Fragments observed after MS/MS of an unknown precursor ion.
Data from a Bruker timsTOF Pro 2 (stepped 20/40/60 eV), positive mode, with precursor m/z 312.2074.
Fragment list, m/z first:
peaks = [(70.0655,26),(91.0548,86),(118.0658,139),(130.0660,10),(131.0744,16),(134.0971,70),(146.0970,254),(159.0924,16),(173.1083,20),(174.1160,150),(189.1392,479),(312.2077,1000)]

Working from [M+H]+: M = 312.2074 - 1.0073 = 311.2001 Da.
Taking C19H25N3O from the 16 candidates at 10 ppm (+1.2 ppm error, RDBE 9).
Diagnostic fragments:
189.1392 C12H17N2+, loss of C7H9NO
174.1160 C11H14N2+, loss of C8H12NO
146.0970 C10H12N+, loss of C9H14N2O
134.0971 C9H12N+, loss of C10H14N2O
118.0658 C8H8N+, loss of C11H18N2O
91.0548 C7H7+, loss of C12H19N3O
Fragment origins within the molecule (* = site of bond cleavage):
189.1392 *CN1CCN(c2cccc(C)c2)CC1
174.1160 *N1CCN(c2cccc(C)c2)CC1
91.0548 *c1cccc(C)c1
What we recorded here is 3-{[4-(3-methylphenyl)piperazin-1-yl]methyl}-4,5,6,7-tetrahydro-1,2-benzoxazole, with formula C19H25N3O and SMILES Cc1cccc(N2CCN(Cc3noc4c3CCCC4)CC2)c1.
